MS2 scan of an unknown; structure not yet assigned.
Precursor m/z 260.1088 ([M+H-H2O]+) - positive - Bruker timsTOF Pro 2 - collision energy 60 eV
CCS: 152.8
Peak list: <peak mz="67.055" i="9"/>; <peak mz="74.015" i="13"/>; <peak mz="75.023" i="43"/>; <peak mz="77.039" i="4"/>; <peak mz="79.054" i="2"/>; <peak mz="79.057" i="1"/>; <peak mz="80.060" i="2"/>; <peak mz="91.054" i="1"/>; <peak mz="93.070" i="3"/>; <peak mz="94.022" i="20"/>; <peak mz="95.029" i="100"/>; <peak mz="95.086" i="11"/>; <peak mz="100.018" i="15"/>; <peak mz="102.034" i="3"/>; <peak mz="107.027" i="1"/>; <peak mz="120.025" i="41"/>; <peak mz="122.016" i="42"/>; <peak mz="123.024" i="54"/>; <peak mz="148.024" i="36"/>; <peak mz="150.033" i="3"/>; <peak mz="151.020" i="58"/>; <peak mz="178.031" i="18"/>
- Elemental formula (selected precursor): C15H15FNO2+
- Write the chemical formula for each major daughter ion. 151.020 C8H4FO2+; 123.024 C7H4FO+; 95.029 C6H4F+
- Which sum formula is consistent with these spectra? C15H16FNO3
- Number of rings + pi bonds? 8
- Elucidated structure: O=C1c2ccc(F)cc2C(=O)N1CC1(O)CCCCC1
